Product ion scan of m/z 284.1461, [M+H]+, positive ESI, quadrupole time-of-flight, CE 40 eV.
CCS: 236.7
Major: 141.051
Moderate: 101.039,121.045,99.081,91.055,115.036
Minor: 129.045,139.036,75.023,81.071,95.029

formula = C15H19F2NO2
smiles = CC1CC(C)C(C(=O)NC(C)c2ccc(F)c(F)c2)O1
